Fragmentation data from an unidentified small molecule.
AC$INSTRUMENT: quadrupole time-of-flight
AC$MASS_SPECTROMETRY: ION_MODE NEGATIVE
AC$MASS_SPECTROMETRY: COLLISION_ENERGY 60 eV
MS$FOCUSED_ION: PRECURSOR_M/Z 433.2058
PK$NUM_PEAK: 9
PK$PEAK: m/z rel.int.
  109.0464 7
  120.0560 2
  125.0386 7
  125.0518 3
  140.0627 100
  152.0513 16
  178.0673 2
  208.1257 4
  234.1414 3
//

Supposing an [M+HCOO]- ion, M works out to 433.2058 - 44.9982 = 388.2076 Da.
Elemental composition C21H26F2N4O (+0.3 ppm, RDBE 10), picked from 69 formulas within 10 ppm.
Assigned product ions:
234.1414 C13H17FN3-, loss of C9H10FNO3
208.1257 C11H15FN3-, loss of C11H12FNO3
152.0513 C8H7FNO-, loss of C14H20FN3O2
140.0627 C6H7FN3-, loss of C16H20FNO3
109.0464 C7H6F-, loss of C15H21FN4O3
Cleaved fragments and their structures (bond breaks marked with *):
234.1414 *C(C)C1CCN(c2ncnc(CC)c2F)CC1
208.1257 *C1CCN(c2ncnc(CC)c2F)CC1
152.0513 *NC(=O)c1ccc(F)c(C)c1
140.0627 *N(*)c1ncnc(CC)c1F
The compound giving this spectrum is N-[(1R)-1-[1-(6-ethyl-5-fluoropyrimidin-4-yl)piperidin-4-yl]ethyl]-4-fluoro-3-methylbenzamide, C21H26F2N4O, SMILES CCc1ncnc(N2CCC(C(C)NC(=O)c3ccc(F)c(C)c3)CC2)c1F.
Some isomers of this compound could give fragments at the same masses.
